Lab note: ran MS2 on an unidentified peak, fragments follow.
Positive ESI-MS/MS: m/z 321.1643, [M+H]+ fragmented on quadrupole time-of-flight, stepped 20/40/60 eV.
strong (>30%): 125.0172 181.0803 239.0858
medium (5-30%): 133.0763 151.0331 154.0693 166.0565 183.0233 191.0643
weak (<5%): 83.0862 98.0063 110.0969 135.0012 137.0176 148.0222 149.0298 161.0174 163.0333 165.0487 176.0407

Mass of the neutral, [M+H]+ basis: 321.1643 - 1.0073 = 320.1570 Da
The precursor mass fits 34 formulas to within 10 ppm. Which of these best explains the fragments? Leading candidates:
C10H24N8S2 +1.5 ppm, 84%
C17H24N2O2S +3.7 ppm, 95%
C16H26ClFO3 +4.9 ppm, 52%
C12H22F2N6S -7.6 ppm, 60%
C10H21FN8OS +8.5 ppm, 60%
Assigned: C17H24N2O2S; ppm error +3.7; rings + double bonds 7.
Proposed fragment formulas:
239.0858 C11H15N2O2S+, loss of C6H10
191.0643 C10H11N2S+, loss of C7H14O2
181.0803 C9H13N2S+, loss of C8H12O2
166.0565 C8H10N2S+, loss of C9H15O2
154.0693 C8H12NS+, loss of C9H13NO2
151.0331 C7H7N2S+, loss of C10H18O2
125.0172 C5H5N2S+, loss of C12H20O2
Fragments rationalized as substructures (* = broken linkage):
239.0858 *OCC(=O)Nc1cc(C(C)(C)C)sc1C#N
181.0803 *Nc1cc(C(C)(C)C)sc1C#N
154.0693 *Nc1cc(C(C)(C)C)sc1*
125.0172 *Nc1cc(*)sc1C#N
Structure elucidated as CC(C)(C)c1cc(NC(=O)COC2CCCCC2)c(C#N)s1; its formula is C17H24N2O2S.
